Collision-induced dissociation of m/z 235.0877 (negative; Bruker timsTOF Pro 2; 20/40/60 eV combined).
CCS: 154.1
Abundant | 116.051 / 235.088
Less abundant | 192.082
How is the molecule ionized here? [M-H]-. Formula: C15H12N2O. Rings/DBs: 11. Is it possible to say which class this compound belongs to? Benzenoids / Benzene and substituted derivatives. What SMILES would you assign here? O=C(Nc1ccccc1)c1cc2ccccc2[nH]1. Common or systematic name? N-Phenyl-1H-indole-2-carboxamide.
